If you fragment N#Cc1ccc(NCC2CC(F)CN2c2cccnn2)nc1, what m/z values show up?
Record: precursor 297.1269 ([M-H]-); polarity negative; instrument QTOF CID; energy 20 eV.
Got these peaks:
**+++ [30-100%]** 118.041 [C6H4N3-] / 277.122 [C15H13N6-]
**++ [5-30%]** 132.057 [C7H6N3-]
Ion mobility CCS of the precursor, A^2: 180.9
